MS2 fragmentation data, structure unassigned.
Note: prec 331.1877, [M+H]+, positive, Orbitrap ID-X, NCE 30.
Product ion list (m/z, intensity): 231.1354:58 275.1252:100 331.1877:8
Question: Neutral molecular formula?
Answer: C16H22N6O2
Question: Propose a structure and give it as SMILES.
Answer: CC(C)(C)OC(=O)N1CC2CN(c3ccc4nncn4n3)CC2C1
